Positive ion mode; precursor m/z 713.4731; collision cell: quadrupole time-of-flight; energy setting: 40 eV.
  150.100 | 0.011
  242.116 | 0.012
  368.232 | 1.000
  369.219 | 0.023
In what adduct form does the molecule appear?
[2M+Na]+
Provide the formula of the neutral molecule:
C20H31N3O2
Can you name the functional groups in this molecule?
alcohol; tertiary amine; urea; benzene ring; piperazine; pyrrolidine
Tentative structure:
CC(C)(CO)C(CNC(=O)N1CCN2CCCC2C1)c1ccccc1
